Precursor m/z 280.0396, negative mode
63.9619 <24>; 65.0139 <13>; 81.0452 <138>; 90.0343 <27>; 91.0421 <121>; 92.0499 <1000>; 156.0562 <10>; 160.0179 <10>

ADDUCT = [M-H]-
NEUTRAL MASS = 281.0470
FORMULA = C11H11N3O4S
FRAGMENTS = 92.0499 C6H6N-; 91.0421 C6H5N-; 81.0452 C4H5N2-
SMILES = Cn1ccc(S(=O)(=O)Nc2cccc(C(=O)O)c2)n1
INSTRUMENT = Orbitrap ID-X
COLLISION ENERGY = NCE 60
